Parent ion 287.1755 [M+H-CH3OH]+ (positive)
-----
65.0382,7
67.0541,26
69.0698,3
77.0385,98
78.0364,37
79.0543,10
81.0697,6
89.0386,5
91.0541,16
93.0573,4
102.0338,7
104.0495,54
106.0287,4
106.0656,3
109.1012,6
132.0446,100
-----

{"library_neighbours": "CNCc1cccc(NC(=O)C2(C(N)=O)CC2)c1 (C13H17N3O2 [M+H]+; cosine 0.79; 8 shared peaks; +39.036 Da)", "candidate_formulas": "C18H26N2O3 (+0.3 ppm), C13H26F4N2O2 (+4.4 ppm), C16H31O4P (-4.9 ppm), C11H23FN8O2 (+5.1 ppm), C16H23FN6 (-7.5 ppm); 16 CHNOPSFCl formulas within 10 ppm", "formula": "C18H26N2O3", "fragments": "132.0446 C8H6NO+, 104.0495 C7H6N+, 102.0338 C7H4N+, 91.0541 C7H7+, 79.0543 C6H7+, 77.0385 C6H5+, 67.0541 C5H7+, 65.0382 C5H5+", "groups": "amide; methoxy; benzene ring", "smiles": "CCC1CCCC(NC(=O)C(=O)Nc2cccc(COC)c2)C1", "instrument": "Bruker timsTOF Pro 2", "collision_energy": "60 eV", "ccs": "173.4"}
